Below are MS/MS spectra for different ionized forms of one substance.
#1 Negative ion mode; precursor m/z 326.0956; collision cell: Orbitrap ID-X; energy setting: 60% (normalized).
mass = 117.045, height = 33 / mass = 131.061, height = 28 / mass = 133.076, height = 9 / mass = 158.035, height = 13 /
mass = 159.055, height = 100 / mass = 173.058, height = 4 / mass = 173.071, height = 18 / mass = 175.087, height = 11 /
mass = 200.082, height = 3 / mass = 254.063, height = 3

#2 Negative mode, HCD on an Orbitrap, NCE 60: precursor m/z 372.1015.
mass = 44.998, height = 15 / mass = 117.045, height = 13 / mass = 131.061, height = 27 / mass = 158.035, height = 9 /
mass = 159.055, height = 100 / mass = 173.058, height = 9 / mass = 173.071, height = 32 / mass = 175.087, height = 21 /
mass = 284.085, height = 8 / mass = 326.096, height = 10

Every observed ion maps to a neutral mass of 327.1029 from 326.0956 as [M-H]-, 327.1033 from 372.1015 as [M+HCOO]-.
Q: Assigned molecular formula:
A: C17H17N3O2S
Q: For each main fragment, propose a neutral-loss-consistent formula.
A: from the [M-H]- precursor, 175.087 C10H11N2O-; 173.071 C10H9N2O-; 159.055 C9H7N2O-; 131.061 C8H7N2-; 117.045 C7H5N2-
Q: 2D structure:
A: CC(=O)Nc1ccc(C2=NN(C(C)=O)C(c3cccs3)C2)cc1
